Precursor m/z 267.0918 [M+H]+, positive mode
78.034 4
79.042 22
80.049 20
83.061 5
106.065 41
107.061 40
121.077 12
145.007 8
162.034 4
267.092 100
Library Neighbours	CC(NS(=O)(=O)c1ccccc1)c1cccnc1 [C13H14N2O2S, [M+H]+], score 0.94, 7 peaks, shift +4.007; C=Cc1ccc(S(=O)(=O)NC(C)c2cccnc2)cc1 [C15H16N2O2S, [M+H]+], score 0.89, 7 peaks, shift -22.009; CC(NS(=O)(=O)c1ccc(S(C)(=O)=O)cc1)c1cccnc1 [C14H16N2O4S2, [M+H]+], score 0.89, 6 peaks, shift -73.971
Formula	C11H14N4O2S
Fragments	121.077 C7H9N2+, 107.061 C6H7N2+, 106.065 C7H8N+, 80.049 C5H6N+, 79.042 C5H5N+
Smiles	CC(NS(=O)(=O)c1cnn(C)c1)c1cccnc1
Name	1-methyl-N-[1-(pyridin-3-yl)ethyl]-1H-pyrazole-4-sulfonamide
Instrument	Bruker timsTOF Pro 2
Collision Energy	20/40/60 eV combined
Ccs	161.6
